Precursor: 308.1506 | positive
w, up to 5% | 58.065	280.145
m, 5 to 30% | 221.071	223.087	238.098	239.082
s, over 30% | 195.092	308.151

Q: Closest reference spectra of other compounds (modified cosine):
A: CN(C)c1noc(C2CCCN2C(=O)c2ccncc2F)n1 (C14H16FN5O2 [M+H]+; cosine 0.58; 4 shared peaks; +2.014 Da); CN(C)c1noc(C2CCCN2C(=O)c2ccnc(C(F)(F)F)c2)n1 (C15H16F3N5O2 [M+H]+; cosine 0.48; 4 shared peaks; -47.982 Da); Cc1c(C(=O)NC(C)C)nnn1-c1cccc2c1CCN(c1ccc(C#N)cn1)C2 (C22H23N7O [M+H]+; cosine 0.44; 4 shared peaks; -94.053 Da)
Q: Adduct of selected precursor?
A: [M+H]+
Q: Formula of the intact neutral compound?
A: C17H17N5O
Q: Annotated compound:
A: 1-PHENYL-N-(PROPAN-2-YL)-5-(PYRIDIN-3-YL)-1H-1,2,3-TRIAZOLE-4-CARBOXAMIDE
Q: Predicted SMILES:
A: O=C(NC(C)C)c1nnn(-c2ccccc2)c1-c1cccnc1
Q: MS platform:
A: Orbitrap ID-X
Q: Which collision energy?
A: NCE 20%
